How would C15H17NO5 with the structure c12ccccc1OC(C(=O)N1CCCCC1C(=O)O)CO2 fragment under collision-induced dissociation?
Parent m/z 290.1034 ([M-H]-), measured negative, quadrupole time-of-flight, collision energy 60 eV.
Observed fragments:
peak(91.0176, 40) = C6H3O-; peak(93.0339, 35) = C6H5O-; peak(108.0209, 413) = C6H4O2-; peak(109.0289, 999) = C6H5O2-; peak(128.0715, 63) = C6H10NO2-
